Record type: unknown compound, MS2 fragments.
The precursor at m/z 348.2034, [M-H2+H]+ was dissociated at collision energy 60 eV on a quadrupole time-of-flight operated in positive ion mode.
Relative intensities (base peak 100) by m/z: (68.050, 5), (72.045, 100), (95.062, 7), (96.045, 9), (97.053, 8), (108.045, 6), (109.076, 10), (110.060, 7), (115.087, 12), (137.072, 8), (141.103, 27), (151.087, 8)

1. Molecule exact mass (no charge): 349.2114
2. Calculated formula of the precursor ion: C17H26N5O3+
3. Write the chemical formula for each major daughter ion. 151.087 C8H11N2O+; 141.103 C7H13N2O+; 137.072 C7H9N2O+; 115.087 C5H11N2O+; 109.076 C6H9N2+; 96.045 C5H6NO+; 95.062 C5H7N2+; 72.045 C3H6NO+
4. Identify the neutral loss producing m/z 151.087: C9H15N3O2
5. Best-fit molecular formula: C17H27N5O3
6. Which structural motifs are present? methoxy, tertiary amine, urea, pyridine, piperazine, morpholine
7. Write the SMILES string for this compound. C1COC(CN2CCN(C)CC2)CN1C(=O)Nc1cccc(OC)n1
